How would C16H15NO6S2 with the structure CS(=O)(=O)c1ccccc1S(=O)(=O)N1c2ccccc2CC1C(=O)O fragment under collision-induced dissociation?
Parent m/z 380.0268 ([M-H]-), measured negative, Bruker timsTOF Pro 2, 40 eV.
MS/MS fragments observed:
155.0171: 1.00
78.9856: 0.16
218.9788: 0.07
63.9625: 0.05
171.0117: 0.04
91.0550: 0.03
CCS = 256.6
